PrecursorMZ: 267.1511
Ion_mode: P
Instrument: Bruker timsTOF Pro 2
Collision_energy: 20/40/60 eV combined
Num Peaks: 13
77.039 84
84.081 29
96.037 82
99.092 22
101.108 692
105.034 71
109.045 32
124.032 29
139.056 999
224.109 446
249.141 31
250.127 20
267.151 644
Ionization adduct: [M+H]+. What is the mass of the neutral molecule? 266.1431. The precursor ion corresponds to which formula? C14H20FN2O2+. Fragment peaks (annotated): 249.141 C14H18FN2O+; 224.109 C12H15FNO2+; 139.056 C8H8FO+; 109.045 C7H6F+; 105.034 C7H5O+; 101.108 C5H13N2+; 96.037 C6H5F+; 77.039 C6H5+. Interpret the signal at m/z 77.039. C6H5+. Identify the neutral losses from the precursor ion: H2O (water) to 249.141. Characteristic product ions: 109.045 = fluorobenzyl; 77.039 = phenyl. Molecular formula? C14H19FN2O2. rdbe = 6. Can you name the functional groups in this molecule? amide; methoxy; secondary amine; benzene ring; aryl fluoride. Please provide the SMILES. COc1ccc(CC(=O)N2CCCNCC2)cc1F.
